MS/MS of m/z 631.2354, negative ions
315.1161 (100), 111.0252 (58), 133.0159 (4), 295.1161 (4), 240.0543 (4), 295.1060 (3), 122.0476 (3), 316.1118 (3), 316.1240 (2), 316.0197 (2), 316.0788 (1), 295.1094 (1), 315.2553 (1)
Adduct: [2M-H]-
Neutral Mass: 316.1223
Formula: C17H17FN2O3
Fragments: 111.0252 C6H4FO-
Rdbe: 10
Smiles: O=C(NCc1ccnc(OCC2CC2)c1)c1ccc(O)cc1F
Instrument: Bruker timsTOF Pro 2
Collision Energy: 60 eV
Ccs: 284.6
